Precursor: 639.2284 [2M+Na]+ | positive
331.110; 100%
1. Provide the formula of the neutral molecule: C15H20N2O3S
2. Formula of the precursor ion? C30H40N4NaO6S2+
3. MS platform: Bruker timsTOF Pro 2
4. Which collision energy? 20 eV
5. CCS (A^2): 259.9
